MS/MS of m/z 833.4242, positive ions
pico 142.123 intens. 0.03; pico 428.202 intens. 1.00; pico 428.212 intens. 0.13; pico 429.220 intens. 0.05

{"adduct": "[2M+Na]+", "formula": "C23H27N5O2", "precursor_ion": "C46H54N10NaO4+", "smiles": "CC(=O)N1CCC(C)(C(=O)Nc2ncnc3c2c(C)c(C)n3-c2cccc(C)c2)C1", "instrument": "Bruker timsTOF Pro 2", "collision_energy": "20/40/60 eV combined", "ccs": "285.0"}
